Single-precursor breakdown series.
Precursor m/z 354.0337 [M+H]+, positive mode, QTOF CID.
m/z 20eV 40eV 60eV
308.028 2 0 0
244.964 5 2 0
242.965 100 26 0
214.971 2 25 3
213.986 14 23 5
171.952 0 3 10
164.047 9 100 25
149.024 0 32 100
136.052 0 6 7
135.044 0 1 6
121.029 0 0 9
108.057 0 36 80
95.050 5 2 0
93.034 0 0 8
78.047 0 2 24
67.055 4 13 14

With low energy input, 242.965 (C9H8BrO3+) is the prominent product ion; with high energy input, 149.024 (C8H5O3+) is.
Fragments	242.965 C9H8BrO3+; 214.971 C8H8BrO2+; 213.986 C8H9BrNO+; 171.952 C6H5BrO+; 164.047 C9H8O3+; 149.024 C8H5O3+; 108.057 C7H8O+; 78.047 C6H6+
Formula	C15H16BrNO4
Smiles	COc1ccc(C(NC(=O)C2CC=CC2)C(=O)O)cc1Br
